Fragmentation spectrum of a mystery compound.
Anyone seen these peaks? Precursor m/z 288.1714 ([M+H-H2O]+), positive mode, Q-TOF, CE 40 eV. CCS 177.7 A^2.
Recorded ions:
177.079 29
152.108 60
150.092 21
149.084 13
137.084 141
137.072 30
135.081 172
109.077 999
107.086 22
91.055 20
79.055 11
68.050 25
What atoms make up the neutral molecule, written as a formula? C16H23N3O3. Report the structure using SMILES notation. CCOc1nc(C)ccc1C(=O)N1CC2OCCN(C)C2C1.
